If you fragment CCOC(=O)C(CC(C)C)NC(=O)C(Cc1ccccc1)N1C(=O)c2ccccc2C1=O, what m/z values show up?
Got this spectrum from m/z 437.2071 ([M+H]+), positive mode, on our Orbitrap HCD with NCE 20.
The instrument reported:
86.0962	0.03 C5H12N+
250.0861	1.00 C16H12NO2+
278.0812	0.30 C17H12NO3+
363.1702	0.26 C22H23N2O3+
391.1655	0.02 C23H23N2O4+
